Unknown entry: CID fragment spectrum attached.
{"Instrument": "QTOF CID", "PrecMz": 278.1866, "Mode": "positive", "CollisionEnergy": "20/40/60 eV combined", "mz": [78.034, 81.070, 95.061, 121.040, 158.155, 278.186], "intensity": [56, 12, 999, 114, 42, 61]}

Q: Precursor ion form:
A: [M+H]+
Q: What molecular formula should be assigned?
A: C15H23N3O2
Q: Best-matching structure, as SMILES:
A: CC(CO)(NC(=O)Nc1ccncc1)C1CCCCC1
